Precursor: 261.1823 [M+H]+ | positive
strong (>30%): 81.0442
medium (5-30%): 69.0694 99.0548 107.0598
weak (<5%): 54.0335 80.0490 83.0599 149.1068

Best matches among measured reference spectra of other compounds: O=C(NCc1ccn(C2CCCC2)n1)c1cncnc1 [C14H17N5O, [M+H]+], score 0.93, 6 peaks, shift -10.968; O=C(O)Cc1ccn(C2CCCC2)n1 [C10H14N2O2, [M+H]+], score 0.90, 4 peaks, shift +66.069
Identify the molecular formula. C13H20N6
Fragment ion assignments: 149.1068 C9H13N2+, 107.0598 C6H7N2+, 81.0442 C4H5N2+, 69.0694 C5H9+
Translate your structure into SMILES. c1(Cn2cc(CNC)nn2)ccn(C2CCCC2)n1
Which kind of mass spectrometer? Orbitrap ID-X
Collision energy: NCE 60%
